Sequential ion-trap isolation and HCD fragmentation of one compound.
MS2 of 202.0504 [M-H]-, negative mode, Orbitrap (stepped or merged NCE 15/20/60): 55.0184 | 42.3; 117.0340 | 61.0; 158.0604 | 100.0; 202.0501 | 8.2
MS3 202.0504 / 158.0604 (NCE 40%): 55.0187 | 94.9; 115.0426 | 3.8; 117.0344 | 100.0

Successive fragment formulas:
C11H8NO3-, minus CO2 gives C10H8NO-
What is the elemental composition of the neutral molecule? C11H9NO3. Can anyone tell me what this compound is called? 4-methyl-2-phenyl-1,3-oxazole-5-carboxylic Acid. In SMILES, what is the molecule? Cc1nc(-c2ccccc2)oc1C(=O)O.
